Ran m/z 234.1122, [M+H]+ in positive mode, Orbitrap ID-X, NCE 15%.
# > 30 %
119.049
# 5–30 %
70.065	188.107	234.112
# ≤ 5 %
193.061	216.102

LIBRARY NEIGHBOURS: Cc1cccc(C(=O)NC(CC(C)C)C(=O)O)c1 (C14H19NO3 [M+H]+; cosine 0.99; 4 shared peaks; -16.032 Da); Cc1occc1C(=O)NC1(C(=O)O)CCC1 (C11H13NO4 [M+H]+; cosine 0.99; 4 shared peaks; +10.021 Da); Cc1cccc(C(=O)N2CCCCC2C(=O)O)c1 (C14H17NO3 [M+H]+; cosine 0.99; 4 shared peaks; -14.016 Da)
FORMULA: C13H15NO3
PRECURSOR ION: C13H16NO3+
FRAGMENTS: 216.102 C13H14NO2+; 188.107 C12H14NO+; 119.049 C8H7O+; 70.065 C4H8N+
GROUPS: carboxylic acid, amide, benzene ring
SMILES: Cc1cccc(C(=O)NC2(C(=O)O)CCC2)c1
